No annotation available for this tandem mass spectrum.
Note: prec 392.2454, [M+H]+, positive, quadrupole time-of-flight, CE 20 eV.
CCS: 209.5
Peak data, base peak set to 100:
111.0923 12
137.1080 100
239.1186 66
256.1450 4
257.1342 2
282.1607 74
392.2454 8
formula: C23H29N5O
groups: amide; benzene ring; pyrazole
smiles: Cc1nn(C)c(C)c1C(C)NC(=O)c1nn(-c2ccccc2)c2c1CCCCC2
